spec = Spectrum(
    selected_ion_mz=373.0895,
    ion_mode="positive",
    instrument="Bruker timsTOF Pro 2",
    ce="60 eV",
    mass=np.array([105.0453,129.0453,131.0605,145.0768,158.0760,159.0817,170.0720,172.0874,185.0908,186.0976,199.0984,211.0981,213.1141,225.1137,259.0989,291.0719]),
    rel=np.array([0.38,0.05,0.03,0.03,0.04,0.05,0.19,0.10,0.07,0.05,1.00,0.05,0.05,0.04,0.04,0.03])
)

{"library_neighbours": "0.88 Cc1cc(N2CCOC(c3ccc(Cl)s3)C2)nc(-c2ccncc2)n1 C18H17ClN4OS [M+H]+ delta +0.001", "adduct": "[M+H]+", "candidate_formulas": "C18H17ClN4OS (+2.9 ppm), C18H11F3N4O2 (-3.2 ppm), C12H21F5O3S2 (-8.1 ppm); 161 CHNOPSFCl formulas within 10 ppm", "formula": "C18H17ClN4OS", "fragments": "199.0984 C11H11N4+, 170.0720 C10H8N3+, 105.0453 C6H5N2+", "name": "2-(5-chlorothiophen-2-yl)-4-[6-methyl-2-(pyridin-3-yl)pyrimidin-4-yl]morpholine", "smiles": "Cc1cc(N2CCOC(c3ccc(Cl)s3)C2)nc(-c2cccnc2)n1"}
